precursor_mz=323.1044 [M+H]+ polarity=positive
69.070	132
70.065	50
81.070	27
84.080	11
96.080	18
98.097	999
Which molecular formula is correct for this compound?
C13H17F3N2O2S
Major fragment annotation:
98.097 C6H12N+; 70.065 C4H8N+; 69.070 C5H9+
Putative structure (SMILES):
CC1CCNCC1NS(=O)(=O)c1ccccc1C(F)(F)F
Instrument:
Bruker timsTOF Pro 2
Which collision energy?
40 eV
Collision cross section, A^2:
164.1
